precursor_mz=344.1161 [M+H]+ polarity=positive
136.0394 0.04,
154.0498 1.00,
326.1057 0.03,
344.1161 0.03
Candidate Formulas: C18H18ClN3O2 (+0.2 ppm), C11H17F4N5OS (-0.5 ppm), C12H22FNO7S (-3.7 ppm); 31 CHNOPSFCl formulas within 5 ppm
Formula: C18H18ClN3O2
Instrument: Orbitrap ID-X
Collision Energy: 20% (normalized)
